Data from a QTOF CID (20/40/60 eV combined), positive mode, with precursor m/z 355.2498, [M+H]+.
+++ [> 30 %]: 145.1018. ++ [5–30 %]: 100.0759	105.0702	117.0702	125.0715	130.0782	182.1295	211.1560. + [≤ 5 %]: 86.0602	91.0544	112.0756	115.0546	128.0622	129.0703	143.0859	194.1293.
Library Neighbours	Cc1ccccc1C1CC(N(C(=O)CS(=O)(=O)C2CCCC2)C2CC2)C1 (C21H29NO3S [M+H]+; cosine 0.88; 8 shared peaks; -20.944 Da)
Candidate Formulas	C21H30N4O (+1.6 ppm), C13H34N6O3S (+3.4 ppm), C10H30N10O4 (-7.4 ppm), C15H35ClN4O3 (+7.8 ppm); 23 CHNOPSFCl formulas within 10 ppm
Formula	C21H30N4O
Fragments	211.1560 C10H19N4O+; 182.1295 C9H16N3O+; 145.1018 C11H13+; 130.0782 C10H10+; 125.0715 C6H9N2O+; 117.0702 C9H9+; 105.0702 C8H9+; 100.0759 C5H10NO+
Rdbe	9
Smiles	Cc1ccc2c(c1)C(NCC1OCCN(C)C1c1ccnn1C)CCC2
